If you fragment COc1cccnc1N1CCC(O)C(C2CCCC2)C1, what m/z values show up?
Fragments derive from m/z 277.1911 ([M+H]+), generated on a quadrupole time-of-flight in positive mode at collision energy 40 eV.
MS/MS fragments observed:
259.1812;15 | 231.1501;12 | 191.1185;10 | 175.0877;19 | 163.0878;38 | 151.0874;27 | 148.0641;13 | 147.0560;12 | 137.0717;100 | 135.0566;10 | 125.0720;12 | 81.0708;16
CCS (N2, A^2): 165.2
